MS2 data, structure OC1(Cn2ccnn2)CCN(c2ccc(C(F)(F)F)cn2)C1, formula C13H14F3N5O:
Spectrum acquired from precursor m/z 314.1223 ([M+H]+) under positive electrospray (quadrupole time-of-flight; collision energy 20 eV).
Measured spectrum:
-----
163.048	7
175.049	66
215.080	15
227.080	33
243.074	2
245.091	12
294.117	50
314.124	100
-----
